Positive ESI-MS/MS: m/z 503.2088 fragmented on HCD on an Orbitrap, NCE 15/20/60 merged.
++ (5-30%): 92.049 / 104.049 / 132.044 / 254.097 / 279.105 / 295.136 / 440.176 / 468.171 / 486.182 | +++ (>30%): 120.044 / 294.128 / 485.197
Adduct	[M+H]+
Neutral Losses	H3N (ammonia) to 486.182, H2O (water) to 485.197
Formula	C31H26N4O3
Smiles	Cc1c(-c2ccc(C(N)=O)c3[nH]c4cc(C(C)(C)O)ccc4c23)cccc1-n1cnc2ccccc2c1=O
